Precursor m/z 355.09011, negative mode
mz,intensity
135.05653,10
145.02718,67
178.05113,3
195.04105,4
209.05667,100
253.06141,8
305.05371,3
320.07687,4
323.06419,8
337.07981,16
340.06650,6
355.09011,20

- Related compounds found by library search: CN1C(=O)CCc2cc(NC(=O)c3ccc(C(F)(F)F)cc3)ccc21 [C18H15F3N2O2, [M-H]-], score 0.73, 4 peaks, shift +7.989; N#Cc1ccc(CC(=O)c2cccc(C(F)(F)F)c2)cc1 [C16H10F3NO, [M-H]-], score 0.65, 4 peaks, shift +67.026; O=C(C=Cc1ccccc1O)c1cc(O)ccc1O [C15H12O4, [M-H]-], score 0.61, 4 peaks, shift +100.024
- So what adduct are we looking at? [M-H]-
- Give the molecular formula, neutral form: C16H15F3N2O4
- Determine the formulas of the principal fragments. 337.07981 C16H12F3N2O3-, 323.06419 C15H10F3N2O3-, 209.05667 C9H9N2O4-, 145.02718 C7H4F3-, 135.05653 C7H7N2O-
- Which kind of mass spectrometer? Orbitrap ID-X
- Which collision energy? 20% (normalized)
